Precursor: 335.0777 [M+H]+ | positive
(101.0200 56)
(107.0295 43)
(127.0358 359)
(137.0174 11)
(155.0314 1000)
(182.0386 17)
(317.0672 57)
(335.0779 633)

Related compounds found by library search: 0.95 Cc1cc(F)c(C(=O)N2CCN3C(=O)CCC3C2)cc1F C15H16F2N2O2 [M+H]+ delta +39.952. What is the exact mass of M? 334.0700. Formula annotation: C15H12F2N4OS. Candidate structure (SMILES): Cc1cc(F)c(C(=O)Nc2nc(-c3cnn(C)c3)cs2)cc1F. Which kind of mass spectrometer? Bruker timsTOF Pro 2. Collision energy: 20/40/60 eV combined. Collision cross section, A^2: 175.0.
